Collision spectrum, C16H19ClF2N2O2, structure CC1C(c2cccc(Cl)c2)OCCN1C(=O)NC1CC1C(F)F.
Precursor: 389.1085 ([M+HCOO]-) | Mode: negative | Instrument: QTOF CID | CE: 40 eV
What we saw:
84.025(96%) (C4H3FN-)
140.003(69%)
141.011(100%) (C7H6ClO-)
167.027(21%) (C9H8ClO-)
180.061(23%)
192.002(16%)
210.071(70%)
